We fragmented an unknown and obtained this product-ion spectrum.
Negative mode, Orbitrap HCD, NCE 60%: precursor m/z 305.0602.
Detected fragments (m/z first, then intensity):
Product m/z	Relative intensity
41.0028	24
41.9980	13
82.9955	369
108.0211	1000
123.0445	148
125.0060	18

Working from [M-H]-: M = 305.0602 + 1.0073 = 306.0675 Da.
Formula: C14H14N2O4S, +0.2 ppm, RDBE 9 (one of 38 candidates at 5 ppm).
Which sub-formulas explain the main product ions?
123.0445 C7H7O2-, loss of C7H6N2O2S
108.0211 C6H4O2-, loss of C8H9N2O2S
82.9955 C4H3S-, loss of C10H10N2O4
Bond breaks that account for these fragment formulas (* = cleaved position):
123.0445 *Oc1ccccc1OC
108.0211 *Oc1ccccc1O*
82.9955 *c1cccs1
Structure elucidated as COc1ccccc1OCC(=O)NNC(=O)c1cccs1; its formula is C14H14N2O4S.
